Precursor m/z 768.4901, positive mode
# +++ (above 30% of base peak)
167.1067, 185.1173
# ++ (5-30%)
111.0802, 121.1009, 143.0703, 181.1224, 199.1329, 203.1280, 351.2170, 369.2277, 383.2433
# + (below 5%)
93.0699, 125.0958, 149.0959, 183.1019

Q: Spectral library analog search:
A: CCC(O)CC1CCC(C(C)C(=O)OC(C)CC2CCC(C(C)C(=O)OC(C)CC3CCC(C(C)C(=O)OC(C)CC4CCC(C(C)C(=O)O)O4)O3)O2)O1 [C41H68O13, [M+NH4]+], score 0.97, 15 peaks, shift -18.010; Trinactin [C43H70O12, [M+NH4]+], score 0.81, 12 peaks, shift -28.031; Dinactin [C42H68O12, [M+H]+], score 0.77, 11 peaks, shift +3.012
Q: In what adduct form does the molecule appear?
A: [M+NH4]+
Q: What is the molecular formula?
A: C41H66O12
Q: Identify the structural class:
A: Phenylpropanoids and polyketides > Macrolides and analogues
Q: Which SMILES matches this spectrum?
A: CCC1CC2CCC(O2)C(C)C(=O)OC(C)CC2CCC(O2)C(C)C(=O)OC(C)CC2CCC(O2)C(C)C(=O)OC(C)CC2CCC(O2)C(C)C(=O)O1
Q: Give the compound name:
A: Monactin
Q: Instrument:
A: Orbitrap ID-X
Q: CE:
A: 30% (normalized)
